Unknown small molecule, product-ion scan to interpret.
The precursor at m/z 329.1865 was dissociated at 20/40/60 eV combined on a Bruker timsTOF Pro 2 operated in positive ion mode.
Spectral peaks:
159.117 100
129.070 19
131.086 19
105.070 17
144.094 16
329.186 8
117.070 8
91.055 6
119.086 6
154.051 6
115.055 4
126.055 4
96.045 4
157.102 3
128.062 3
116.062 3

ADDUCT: [M+H]+
NEUTRAL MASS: 328.1787
FRAGMENTS: 159.117 C12H15+; 144.094 C11H12+; 131.086 C10H11+; 129.070 C10H9+; 105.070 C8H9+
DIAGNOSTIC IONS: 91.055 = benzyl/tropylium
FORMULA: C19H24N2O3
SMILES: Cc1ccc2c(c1)CN(C(=O)COCc1cc(C)on1)C(C)(C)C2
